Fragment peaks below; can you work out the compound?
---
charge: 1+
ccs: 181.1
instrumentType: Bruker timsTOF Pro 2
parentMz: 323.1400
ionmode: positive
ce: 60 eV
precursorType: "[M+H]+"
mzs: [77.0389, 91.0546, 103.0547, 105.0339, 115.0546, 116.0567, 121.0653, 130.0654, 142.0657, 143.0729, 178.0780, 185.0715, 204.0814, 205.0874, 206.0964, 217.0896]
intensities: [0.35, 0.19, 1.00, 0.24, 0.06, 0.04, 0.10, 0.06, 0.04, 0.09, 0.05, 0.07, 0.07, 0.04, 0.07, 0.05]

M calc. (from [M+H]+): 323.1400 - 1.0073 = 322.1327 Da
My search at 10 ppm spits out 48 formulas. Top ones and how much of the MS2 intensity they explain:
C19H18N2O3 +3.0 ppm, 98%
C13H19N6O2P +6.2 ppm, 98%
C12H15FN8O2 +7.8 ppm, 98%
C14H16F2N6O -8.2 ppm, 98%
Equal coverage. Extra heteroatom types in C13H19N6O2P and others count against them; C19H18N2O3 stands (+3.0 ppm, RDBE 12).
Fragment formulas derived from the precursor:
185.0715 C11H9N2O+, loss of C8H10O2
142.0657 C10H8N+, loss of C9H11NO3
130.0654 C9H8N+, loss of C10H11NO3
121.0653 C8H9O+, loss of C11H10N2O2
105.0339 C7H5O+, loss of C12H14N2O2
103.0547 C8H7+, loss of C11H12N2O3
91.0546 C7H7+, loss of C12H12N2O3; benzyl/tropylium
77.0389 C6H5+, loss of C13H14N2O3; phenyl
Identified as c1(-c2ccccc2)cnc(CNC(=O)C(OC)c2ccccc2)o1 (molecular formula C19H18N2O3).
